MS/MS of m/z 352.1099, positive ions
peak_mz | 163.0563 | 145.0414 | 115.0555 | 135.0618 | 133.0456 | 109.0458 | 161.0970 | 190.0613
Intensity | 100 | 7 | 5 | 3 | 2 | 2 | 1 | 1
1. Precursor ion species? [M+H]+
2. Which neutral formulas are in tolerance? C19H14FN3O3 (+2.0 ppm), C14H14F5N3O2 (+5.7 ppm), C19H14F5N (-5.7 ppm), C19H17ClF3N (+7.0 ppm); 98 CHNOPSFCl formulas within 10 ppm
3. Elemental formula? C19H14FN3O3
4. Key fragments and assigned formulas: 163.0563 C10H8FO+
5. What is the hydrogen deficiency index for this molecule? 14
6. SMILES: c1c(F)ccc2oc(CNC(=O)c3nc4ccccc4c(=O)[nH]3)c(C)c12
7. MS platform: Bruker timsTOF Pro 2
8. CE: 40 eV
9. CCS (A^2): 249.9
